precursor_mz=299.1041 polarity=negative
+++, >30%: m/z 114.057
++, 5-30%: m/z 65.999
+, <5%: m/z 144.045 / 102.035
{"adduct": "[M-H]-", "neutral_mass": "300.1110", "candidate_formulas": "C16H16N2O4 (+1.2 ppm), C7H15F3N8S (+7.1 ppm), C11H22F2N2OS2 (-9.3 ppm); 42 CHNOPSFCl formulas within 10 ppm", "formula": "C16H16N2O4", "smiles": "O=C(O)C1CCCN1C(=O)Cc1cc(-c2ccccc2)on1", "name": "1-[2-(5-phenyl-1,2-oxazol-3-yl)acetyl]pyrrolidine-2-carboxylic acid", "instrument": "Bruker timsTOF Pro 2", "collision_energy": "60 eV", "ccs": "175.8"}
